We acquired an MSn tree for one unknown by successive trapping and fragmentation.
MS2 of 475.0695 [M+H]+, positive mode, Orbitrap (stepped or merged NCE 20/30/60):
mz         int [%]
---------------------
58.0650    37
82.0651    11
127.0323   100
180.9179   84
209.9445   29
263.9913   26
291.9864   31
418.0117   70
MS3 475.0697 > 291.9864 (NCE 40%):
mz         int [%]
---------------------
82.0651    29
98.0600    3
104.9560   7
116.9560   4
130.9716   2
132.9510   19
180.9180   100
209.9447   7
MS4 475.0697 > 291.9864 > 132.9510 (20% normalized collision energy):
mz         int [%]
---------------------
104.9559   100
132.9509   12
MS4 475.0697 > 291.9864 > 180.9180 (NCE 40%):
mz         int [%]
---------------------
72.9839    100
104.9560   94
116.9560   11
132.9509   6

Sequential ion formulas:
C18H24ClN4O3S3+ -(C8H13N3S)-> C10H11ClNO3S2+ -(C6H9NO)-> C4H2ClO2S2+
Q: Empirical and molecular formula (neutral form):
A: C18H23ClN4O3S3
Q: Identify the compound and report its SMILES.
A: CCN1CCc2nc(NC(=O)C3CCN(S(=O)(=O)c4ccc(Cl)s4)CC3)sc2C1
